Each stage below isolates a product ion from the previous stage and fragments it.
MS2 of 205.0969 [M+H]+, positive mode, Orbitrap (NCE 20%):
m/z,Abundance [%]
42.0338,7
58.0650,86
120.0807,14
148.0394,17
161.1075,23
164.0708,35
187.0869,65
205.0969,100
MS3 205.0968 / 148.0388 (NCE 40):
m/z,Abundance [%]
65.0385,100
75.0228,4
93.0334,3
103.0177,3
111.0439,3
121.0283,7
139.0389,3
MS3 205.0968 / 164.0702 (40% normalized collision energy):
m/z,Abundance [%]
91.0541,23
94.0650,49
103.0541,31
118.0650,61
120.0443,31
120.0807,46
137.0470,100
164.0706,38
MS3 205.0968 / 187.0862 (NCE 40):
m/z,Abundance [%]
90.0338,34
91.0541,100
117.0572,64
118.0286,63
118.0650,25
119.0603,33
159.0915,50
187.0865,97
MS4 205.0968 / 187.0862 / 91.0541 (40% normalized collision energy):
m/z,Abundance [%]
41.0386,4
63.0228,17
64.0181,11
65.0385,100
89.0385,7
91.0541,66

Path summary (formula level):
C11H13N2O2+, minus C3H7N gives C8H6NO2+
C11H13N2O2+, minus C2H3N gives C9H10NO2+
C11H13N2O2+, minus H2O gives C11H11N2O+
Formula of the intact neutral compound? C11H12N2O2
Please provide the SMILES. CC1=NN(c2ccc(C(=O)O)cc2)CC1
Structure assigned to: 4-(3-methyl-4,5-dihydro-1H-pyrazol-1-yl)benzoic acid
